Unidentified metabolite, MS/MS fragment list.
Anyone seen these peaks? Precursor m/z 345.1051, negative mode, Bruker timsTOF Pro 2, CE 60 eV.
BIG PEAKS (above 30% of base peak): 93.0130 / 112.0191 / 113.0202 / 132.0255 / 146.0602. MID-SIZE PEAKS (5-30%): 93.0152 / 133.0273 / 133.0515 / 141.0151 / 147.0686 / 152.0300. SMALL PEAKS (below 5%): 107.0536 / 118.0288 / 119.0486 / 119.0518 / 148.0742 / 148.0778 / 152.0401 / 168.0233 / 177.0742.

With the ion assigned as [M-H]-, the free molecule has mass 345.1051 + 1.0073 = 346.1124.
92 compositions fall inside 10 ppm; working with C18H16F2N2O3 (-1.5 ppm; RDBE 11).
With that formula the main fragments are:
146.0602 C9H8NO-, loss of C9H7F2NO2
132.0255 C8H3FN-, loss of C10H12FNO3
113.0202 C6H3F2-, loss of C12H12N2O3
112.0191 C8H2N-, loss of C10H13F2NO3
93.0130 C6H2F-, loss of C12H13FN2O3
Possible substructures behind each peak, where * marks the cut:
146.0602 *N(C)c1ccc2c(c1)CCO2
113.0202 *c1ccc(F)c(F)c1
Structure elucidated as c12ccc(N(C)C(=O)CNC(=O)c3ccc(F)c(F)c3)cc1CCO2; its formula is C18H16F2N2O3.
